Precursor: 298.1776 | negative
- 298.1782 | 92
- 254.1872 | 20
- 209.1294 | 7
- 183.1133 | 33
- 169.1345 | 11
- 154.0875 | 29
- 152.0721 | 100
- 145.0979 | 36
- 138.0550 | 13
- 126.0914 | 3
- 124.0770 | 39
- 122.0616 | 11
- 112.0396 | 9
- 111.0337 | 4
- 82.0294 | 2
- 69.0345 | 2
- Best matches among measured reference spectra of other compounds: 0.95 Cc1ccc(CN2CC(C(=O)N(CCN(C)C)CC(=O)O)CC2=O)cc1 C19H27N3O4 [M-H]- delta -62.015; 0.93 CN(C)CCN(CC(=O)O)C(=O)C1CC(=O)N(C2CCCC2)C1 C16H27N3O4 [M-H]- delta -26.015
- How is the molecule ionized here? [M-H]-
- exact_mass_neutral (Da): 299.1845
- Formula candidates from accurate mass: C14H25N3O4 (+1.2 ppm), C11H26FN3O5 (-2.6 ppm), C15H21N7 (-3.2 ppm), C12H22FN7O (-7.1 ppm), C14H28ClF2NO (+7.1 ppm); 14 CHNOPSFCl formulas within 10 ppm
- Molecular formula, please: C14H25N3O4
- Ion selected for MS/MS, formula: C14H24N3O4-
- Identify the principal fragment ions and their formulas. 254.1872 C13H24N3O2-, 183.1133 C9H15N2O2-, 169.1345 C9H17N2O-, 154.0875 C8H12NO2-, 152.0721 C8H10NO2-, 145.0979 C6H13N2O2-, 138.0550 C7H8NO2-, 124.0770 C7H10NO-
- Present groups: carboxylic acid, amide, lactam, tertiary amine
- Which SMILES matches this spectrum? CC(C)N1CC(C(=O)N(CCN(C)C)CC(=O)O)CC1=O
- Which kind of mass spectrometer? Bruker timsTOF Pro 2
- Collision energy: 20/40/60 eV combined
- Collision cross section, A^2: 178.3
